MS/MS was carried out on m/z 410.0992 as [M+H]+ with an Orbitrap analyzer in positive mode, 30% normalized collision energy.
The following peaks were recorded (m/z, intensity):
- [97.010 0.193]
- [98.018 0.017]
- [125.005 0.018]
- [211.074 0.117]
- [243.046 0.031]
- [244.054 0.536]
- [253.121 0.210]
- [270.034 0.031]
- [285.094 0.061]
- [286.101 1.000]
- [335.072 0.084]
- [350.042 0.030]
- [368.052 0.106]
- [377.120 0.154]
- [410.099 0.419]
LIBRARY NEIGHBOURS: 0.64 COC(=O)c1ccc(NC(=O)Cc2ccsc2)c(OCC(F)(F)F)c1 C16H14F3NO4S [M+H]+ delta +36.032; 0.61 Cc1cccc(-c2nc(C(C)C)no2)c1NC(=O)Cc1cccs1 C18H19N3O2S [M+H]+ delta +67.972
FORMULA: C21H19N3O2S2
SMILES: CC(C)N1C(=O)c2cccnc2Sc2cc(NC(=O)Cc3ccsc3)ccc21
